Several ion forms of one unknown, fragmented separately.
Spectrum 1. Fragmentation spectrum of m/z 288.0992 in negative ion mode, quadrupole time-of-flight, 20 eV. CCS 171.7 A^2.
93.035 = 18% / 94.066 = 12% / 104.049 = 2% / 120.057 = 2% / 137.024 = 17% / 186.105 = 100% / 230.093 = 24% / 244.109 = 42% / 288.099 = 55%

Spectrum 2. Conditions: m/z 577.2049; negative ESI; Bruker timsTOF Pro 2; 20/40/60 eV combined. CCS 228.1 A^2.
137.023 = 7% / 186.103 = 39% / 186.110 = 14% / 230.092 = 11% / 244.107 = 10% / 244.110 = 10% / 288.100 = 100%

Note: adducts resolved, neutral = 289.1065 from 288.0992 as [M-H]-, 289.1061 from 577.2049 as [2M-H]-.
MolecularFormula: C14H15N3O4. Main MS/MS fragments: from the [M-H]- precursor, 244.109 C13H14N3O2-; 230.093 C12H12N3O2-; 186.105 C11H12N3-; 137.024 C7H5O3-; 93.035 C6H5O-. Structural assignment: Cc1n[nH]c(C)c1NC(=O)COc1cccc(C(=O)O)c1.
